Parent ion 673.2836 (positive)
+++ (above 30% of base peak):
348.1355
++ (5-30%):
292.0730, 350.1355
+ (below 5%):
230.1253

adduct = [2M+Na]+
formula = C15H23N3O3S
instrument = Bruker timsTOF Pro 2
collision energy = 60 eV
ccs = 267.7
